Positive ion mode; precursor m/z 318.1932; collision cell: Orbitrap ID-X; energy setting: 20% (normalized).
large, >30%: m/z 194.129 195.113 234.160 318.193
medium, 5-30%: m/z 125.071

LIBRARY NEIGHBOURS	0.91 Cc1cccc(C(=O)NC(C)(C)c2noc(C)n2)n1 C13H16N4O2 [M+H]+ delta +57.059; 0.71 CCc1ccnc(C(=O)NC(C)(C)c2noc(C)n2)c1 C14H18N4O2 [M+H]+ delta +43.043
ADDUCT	[M+H]+
FORMULA	C16H23N5O2
PRECURSOR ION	C16H24N5O2+
GROUPS	amide; pyrazole
SMILES	Cc1nc(C(C)(C)NC(=O)c2cc(C3CCCCC3)[nH]n2)no1
